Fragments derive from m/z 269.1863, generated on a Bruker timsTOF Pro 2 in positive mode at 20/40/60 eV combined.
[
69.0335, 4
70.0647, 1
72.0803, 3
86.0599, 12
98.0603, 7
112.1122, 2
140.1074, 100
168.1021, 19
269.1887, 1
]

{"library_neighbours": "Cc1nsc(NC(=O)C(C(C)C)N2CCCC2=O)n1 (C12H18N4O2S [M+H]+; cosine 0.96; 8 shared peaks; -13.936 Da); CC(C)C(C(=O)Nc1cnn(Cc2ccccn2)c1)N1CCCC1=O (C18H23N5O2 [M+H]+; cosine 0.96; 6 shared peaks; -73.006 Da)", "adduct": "[M+H]+", "neutral_mass": "268.1787", "candidate_formulas": "C14H24N2O3 (+1.2 ppm), C7H21FN8O2 (+7.0 ppm), C14H24F4 (-8.9 ppm); 10 CHNOPSFCl formulas within 10 ppm", "formula": "C14H24N2O3", "fragments": "168.1021 C9H14NO2+; 140.1074 C8H14NO+; 86.0599 C4H8NO+", "smiles": "CC(C)C(C(=O)NCC1CCCO1)N1CCCC1=O", "name": "3-methyl-N-{[(2R)-oxolan-2-yl]methyl}-2-(2-oxopyrrolidin-1-yl)butanamide"}
